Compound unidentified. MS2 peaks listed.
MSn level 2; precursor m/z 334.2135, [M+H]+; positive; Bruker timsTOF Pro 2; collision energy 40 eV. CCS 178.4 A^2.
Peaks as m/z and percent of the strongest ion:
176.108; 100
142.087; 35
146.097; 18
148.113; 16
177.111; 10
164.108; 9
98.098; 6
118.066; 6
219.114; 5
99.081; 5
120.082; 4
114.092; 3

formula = C18H27N3O3
smiles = CC1(CO)CCCN1C(=O)NCc1ccccc1N1CCOCC1
